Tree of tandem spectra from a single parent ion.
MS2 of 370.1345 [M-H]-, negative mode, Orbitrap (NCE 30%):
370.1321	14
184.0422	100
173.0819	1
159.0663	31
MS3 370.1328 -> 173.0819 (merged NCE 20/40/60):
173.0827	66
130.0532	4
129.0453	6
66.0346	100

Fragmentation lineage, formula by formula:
C18H20N5O2S- -(C9H11NO2S)-> C9H9N4-
formula	C18H21N5O2S
smiles	Cc1ccc(C)c(S(=O)(=O)NCCNc2ccc(-n3cccc3)nn2)c1
